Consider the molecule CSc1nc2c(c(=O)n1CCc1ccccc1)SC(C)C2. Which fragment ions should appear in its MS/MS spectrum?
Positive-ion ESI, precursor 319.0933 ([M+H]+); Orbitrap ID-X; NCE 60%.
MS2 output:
**big peaks** 105.0695 [C8H9+]
**mid-size peaks** 79.0538 [C6H7+]; 103.0538 [C8H7+]
**small peaks** 95.0487
